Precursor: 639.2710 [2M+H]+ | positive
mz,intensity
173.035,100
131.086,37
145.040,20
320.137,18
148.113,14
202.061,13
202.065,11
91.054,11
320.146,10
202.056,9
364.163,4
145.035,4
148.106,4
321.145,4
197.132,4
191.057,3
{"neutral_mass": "319.1321", "formula": "C19H17N3O2", "diagnostic_ions": "91.054 = benzyl/tropylium", "smiles": "O=C(c1n[nH]c(=O)c2ccccc12)N1CCC(c2ccccc2)C1", "instrument": "Bruker timsTOF Pro 2", "collision_energy": "60 eV", "ccs": "253.3"}
